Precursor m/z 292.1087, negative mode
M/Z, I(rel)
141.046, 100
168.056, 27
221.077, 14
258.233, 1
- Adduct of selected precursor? [M-H]-
- Formulas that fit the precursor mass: C17H15N3O2 (-1.5 ppm), C11H21Cl2N5 (-4.9 ppm), C15H20NO3P (-7.2 ppm); 27 CHNOPSFCl formulas within 10 ppm
- Determine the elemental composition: C17H15N3O2
- Which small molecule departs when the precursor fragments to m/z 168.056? C7H8O2
- In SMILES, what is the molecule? N#Cc1cc(NC(=O)C2CC3CCC2O3)nc2ccccc12
- MS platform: Bruker timsTOF Pro 2
- Which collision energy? 60 eV
- CCS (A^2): 173.0
